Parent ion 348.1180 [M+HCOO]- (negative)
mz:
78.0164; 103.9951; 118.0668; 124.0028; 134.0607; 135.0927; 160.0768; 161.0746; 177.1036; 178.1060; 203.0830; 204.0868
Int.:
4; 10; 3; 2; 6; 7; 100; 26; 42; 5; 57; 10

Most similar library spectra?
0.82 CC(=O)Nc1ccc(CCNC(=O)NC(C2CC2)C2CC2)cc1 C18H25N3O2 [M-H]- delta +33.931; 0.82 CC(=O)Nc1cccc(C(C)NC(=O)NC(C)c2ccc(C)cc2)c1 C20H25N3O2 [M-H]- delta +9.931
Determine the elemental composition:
C13H16F3N3O2
Predicted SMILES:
CC(=O)Nc1cccc(C(C)NC(=O)NCC(F)(F)F)c1
MS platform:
Bruker timsTOF Pro 2
Collision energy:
40 eV
Collision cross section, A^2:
176.0
